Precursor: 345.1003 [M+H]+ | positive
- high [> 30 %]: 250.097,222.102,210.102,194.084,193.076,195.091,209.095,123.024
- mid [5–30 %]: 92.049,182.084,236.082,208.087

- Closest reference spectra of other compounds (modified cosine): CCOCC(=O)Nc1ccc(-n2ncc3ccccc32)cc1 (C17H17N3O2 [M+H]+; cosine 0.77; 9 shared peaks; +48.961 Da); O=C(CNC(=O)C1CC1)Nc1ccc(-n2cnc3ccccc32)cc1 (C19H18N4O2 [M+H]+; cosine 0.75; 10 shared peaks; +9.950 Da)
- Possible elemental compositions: C16H19ClF2N2S (+1.4 ppm), C16H13FN4O4 (+2.7 ppm), C8H17F5N4O3S (-3.3 ppm), C16H16N4O3S (-3.7 ppm); 45 CHNOPSFCl formulas within 5 ppm
- What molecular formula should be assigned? C16H16N4O3S
- Peak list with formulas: 250.097 C15H12N3O+, 236.082 C14H10N3O+, 222.102 C14H12N3+, 210.102 C13H12N3+, 208.087 C13H10N3+, 195.091 C13H11N2+, 193.076 C13H9N2+, 92.049 C6H6N+
- In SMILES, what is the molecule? c1ccc2c(c1)cnn2-c1ccc(NC(=O)CS(=O)(=O)NC)cc1
- MS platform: Orbitrap ID-X
- Collision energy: 60% (normalized)
